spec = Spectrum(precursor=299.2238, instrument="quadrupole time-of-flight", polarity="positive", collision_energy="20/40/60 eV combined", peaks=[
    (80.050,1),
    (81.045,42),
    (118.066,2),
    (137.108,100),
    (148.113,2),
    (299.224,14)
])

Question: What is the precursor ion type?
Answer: [M+H]+
Question: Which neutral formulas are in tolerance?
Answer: C15H27FN4O (-1.2 ppm), C18H26N4 (+2.6 ppm), C17H31ClN2 (-3.5 ppm), C8H24F2N10 (+3.9 ppm), C12H28F2N4O2 (-5.1 ppm); 7 CHNOPSFCl formulas within 10 ppm
Question: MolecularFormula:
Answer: C18H26N4
Question: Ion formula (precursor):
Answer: C18H27N4+
Question: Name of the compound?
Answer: 3-(4-methyl-1-{[1-(2-methylpropyl)-1H-pyrazol-4-yl]methyl}pyrrolidin-2-yl)pyridine
Question: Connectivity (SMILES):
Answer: CC(C)Cn1cc(CN2CC(C)CC2c2cccnc2)cn1
